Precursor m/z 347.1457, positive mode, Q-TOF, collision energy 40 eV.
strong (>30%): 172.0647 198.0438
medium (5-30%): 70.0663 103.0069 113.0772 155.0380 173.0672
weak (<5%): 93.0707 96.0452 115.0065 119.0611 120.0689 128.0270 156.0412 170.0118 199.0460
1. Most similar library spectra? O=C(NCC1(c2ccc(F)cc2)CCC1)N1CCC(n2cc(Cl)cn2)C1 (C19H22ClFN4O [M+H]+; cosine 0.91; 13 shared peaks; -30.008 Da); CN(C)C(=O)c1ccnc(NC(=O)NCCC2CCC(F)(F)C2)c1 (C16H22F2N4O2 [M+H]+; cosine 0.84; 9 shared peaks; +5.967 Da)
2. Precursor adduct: [M+H]+
3. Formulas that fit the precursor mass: C13H27ClO8 (-3.0 ppm), C15H21ClF2N4O (+3.5 ppm), C11H28ClN4O2PS (+7.3 ppm); 74 CHNOPSFCl formulas within 10 ppm
4. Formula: C15H21ClF2N4O
5. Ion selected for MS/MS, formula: C15H22ClF2N4O+
6. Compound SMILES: O=C(NC1CCC(C(F)F)CC1)N1CCC(n2cc(Cl)cn2)C1
7. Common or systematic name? 3-(4-chloro-1H-pyrazol-1-yl)-N-[4-(difluoromethyl)cyclohexyl]pyrrolidine-1-carboxamide
